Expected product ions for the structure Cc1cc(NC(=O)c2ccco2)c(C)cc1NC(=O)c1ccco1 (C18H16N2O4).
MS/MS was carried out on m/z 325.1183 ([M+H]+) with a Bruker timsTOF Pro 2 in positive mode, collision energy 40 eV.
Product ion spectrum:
m/e: 91.0543 95.0128 121.0650 135.0919 136.0762 146.0606 158.0969 161.0718 168.0816 186.0915 196.0767 201.1030 211.0868 214.0863 215.0834 229.0978
Height: 27 999 68 28 118 272 61 51 25 93 24 26 37 49 29 114
Ion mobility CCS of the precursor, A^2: 181.6
